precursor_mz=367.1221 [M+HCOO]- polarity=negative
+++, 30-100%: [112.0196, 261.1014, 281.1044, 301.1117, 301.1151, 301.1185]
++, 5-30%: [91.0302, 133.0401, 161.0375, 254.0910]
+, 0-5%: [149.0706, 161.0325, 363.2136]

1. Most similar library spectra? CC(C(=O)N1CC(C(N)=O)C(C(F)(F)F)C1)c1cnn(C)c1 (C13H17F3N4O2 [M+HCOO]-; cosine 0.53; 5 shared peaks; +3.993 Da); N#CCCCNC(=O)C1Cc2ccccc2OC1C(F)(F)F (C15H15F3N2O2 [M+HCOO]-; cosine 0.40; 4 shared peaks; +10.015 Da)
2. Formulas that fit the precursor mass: C20H19ClN2 (+0.7 ppm), C14H20F2O6 (+3.4 ppm), C12H17F3N4O3 (-4.3 ppm), C17H19FO5 (+7.0 ppm); 52 CHNOPSFCl formulas within 10 ppm
3. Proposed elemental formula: C12H17F3N4O3
4. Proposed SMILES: C(=O)(CN1CC(C(N)=O)C(C(F)(F)F)C1)N1CCNC(=O)C1
5. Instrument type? Bruker timsTOF Pro 2
6. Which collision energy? stepped 20/40/60 eV
7. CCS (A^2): 172.6
